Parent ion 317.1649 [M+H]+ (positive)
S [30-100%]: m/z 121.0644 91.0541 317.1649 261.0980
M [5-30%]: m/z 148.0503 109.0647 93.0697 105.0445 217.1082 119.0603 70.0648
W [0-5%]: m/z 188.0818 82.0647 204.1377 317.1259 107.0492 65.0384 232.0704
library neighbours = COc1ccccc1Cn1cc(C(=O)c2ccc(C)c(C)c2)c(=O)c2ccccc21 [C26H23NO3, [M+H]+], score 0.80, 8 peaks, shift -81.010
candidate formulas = C15H25ClF4 (-1.5 ppm), C13H24N4O3S (+2.3 ppm), C18H21FN2O2 (-3.4 ppm), C9H23F2N6O2P (-3.8 ppm), C10H23ClF2N6O (-4.3 ppm); 16 CHNOPSFCl formulas within 5 ppm
formula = C18H21FN2O2
fragments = 121.0644 C8H9O+, 109.0647 C7H9O+, 91.0541 C7H7+
diagnostic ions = 91.0541 = benzyl/tropylium, 70.0648 = pyrrolinium (proline/pyrrolidine immonium)
name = 5-fluoro-2-({1-[(2-methoxyphenyl)methyl]pyrrolidin-3-yl}methoxy)pyridine
smiles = COc1ccccc1CN1CCC(COc2ccc(F)cn2)C1
instrument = Orbitrap ID-X
collision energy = merged NCE 20/30/60
